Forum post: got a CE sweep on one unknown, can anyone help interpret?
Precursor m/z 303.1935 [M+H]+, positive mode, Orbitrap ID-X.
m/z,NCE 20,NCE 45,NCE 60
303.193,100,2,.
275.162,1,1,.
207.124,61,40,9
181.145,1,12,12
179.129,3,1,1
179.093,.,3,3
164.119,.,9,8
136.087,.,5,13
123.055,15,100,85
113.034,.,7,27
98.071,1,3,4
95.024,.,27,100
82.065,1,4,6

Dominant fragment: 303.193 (C15H23N6O+) at low energy, 95.024 (C4H3N2O+) at high energy.
formula	C15H22N6O
smiles	CCn1cnnc1C1CCN(C(=O)c2ccnn2CC)CC1
name	1-(1-ETHYL-1H-PYRAZOLE-5-CARBONYL)-4-(4-ETHYL-4H-1,2,4-TRIAZOL-3-YL)PIPERIDINE
